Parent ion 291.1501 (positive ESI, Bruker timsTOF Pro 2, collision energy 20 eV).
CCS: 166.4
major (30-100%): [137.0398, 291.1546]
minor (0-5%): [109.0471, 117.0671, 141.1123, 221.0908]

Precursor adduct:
[M+H]+
What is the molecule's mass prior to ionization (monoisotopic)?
290.1431
What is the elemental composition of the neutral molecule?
C16H19FN2O2
Annotated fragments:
137.0398 C8H6FO+
Note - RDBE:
8
Proposed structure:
Cc1ccc(F)cc1C(=O)N1CCCC2C(=O)N(C)CC21
